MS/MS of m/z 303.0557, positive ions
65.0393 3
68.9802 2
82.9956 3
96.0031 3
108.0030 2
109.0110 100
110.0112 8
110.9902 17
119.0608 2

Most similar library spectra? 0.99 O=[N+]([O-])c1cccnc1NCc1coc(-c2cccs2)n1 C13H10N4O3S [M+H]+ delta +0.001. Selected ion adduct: [M+H]+. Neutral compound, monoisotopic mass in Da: 302.0474. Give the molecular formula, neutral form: C13H10N4O3S. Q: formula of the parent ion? C13H11N4O3S+. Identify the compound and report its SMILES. O=[N+]([O-])c1ccc(NCc2coc(-c3cccs3)n2)nc1. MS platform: Bruker timsTOF Pro 2. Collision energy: 60 eV. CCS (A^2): 165.8.
